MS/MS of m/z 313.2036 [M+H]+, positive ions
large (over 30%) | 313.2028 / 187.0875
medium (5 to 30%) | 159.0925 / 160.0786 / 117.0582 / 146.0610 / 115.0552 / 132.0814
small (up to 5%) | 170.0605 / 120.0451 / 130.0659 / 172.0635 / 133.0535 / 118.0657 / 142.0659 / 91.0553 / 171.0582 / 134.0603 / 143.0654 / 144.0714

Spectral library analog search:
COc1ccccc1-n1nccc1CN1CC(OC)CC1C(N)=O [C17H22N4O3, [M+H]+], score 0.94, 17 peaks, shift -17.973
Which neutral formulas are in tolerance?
C8H25FN10S (-1.7 ppm), C18H24N4O (+4.2 ppm), C14H29FO6 (+4.8 ppm); 18 CHNOPSFCl formulas within 10 ppm
Which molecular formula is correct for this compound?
C18H24N4O
Q: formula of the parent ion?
C18H25N4O+
Write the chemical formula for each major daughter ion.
187.0875 C11H11N2O+; 172.0635 C10H8N2O+; 170.0605 C11H8NO+; 159.0925 C10H11N2+; 142.0659 C10H8N+
Hydrogen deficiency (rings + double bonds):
9
In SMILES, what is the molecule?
C(c1ccnn1-c1ccccc1OC)N1CC2CCCNC2C1
MS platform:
Bruker timsTOF Pro 2
Collision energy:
20/40/60 eV combined
